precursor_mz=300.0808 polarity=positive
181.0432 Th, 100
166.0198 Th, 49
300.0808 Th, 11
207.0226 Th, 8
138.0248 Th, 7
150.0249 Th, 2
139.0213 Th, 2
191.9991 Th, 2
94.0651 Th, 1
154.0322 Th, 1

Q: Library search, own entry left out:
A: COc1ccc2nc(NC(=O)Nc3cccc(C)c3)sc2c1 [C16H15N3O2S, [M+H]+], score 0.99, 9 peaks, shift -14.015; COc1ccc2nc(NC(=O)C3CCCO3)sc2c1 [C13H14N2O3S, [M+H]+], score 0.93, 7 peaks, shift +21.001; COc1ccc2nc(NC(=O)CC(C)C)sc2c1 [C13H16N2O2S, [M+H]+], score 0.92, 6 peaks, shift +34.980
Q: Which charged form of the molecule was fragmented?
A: [M+H]+
Q: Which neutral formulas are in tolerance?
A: C15H10F5N (+0.6 ppm), C15H13N3O2S (+2.3 ppm), C20H10FNO (-3.7 ppm); 23 CHNOPSFCl formulas within 5 ppm
Q: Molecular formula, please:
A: C15H13N3O2S
Q: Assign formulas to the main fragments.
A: 207.0226 C9H7N2O2S+, 181.0432 C8H9N2OS+, 166.0198 C7H6N2OS+
Q: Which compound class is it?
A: N-phenylureas
Q: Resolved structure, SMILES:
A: COc1ccc2nc(NC(=O)Nc3ccccc3)sc2c1
Q: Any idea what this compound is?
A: Frentizole
Q: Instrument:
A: Orbitrap ID-X
Q: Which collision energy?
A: stepped or merged NCE 20/30/60
